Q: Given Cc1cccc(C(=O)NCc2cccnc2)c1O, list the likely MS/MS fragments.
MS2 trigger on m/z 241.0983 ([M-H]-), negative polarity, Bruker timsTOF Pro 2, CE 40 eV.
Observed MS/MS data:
intense [> 30 %]:
107.0496
moderate [5–30 %]:
106.0418; 132.0454; 135.0449; 223.0867
faint [≤ 5 %]:
208.0641; 241.0966
CCS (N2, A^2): 167.7
